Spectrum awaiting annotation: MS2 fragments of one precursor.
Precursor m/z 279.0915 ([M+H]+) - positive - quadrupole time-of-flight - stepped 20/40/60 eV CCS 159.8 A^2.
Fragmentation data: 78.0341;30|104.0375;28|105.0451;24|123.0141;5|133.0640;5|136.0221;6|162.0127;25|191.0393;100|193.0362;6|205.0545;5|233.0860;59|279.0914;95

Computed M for [M+H]+: 279.0915 - 1.0073 = 278.0842
Only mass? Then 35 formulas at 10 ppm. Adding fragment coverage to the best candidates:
C12H14N4O2S +1.7 ppm, 98%
C9H12F2N4O4 +5.6 ppm, 96%
C12H11FN4O3 +9.7 ppm, 96%
Coverage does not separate C12H14N4O2S from C9H12F2N4O4; the formula is C12H14N4O2S (+1.7 ppm, RDBE 8).
Taking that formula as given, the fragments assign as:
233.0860 C11H13N4S+, loss of formic acid (or H2O + CO) (CH2O2)
205.0545 C9H9N4S+, loss of C3H6O2 (methyl acetate or propionic acid)
191.0393 C8H7N4S+, loss of C4H8O2
162.0127 C7H4N3S+, loss of C5H11NO2
78.0341 C5H4N+, loss of C7H11N3O2S
Structural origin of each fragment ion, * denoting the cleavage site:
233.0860 *CN(CCC)c1nnc(-c2ccccn2)s1
162.0127 *c1nnc(-c2ccccn2)s1
78.0341 *c1ccccn1
Final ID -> CCCN(CC(=O)O)c1nnc(-c2ccccn2)s1 | C12H14N4O2S
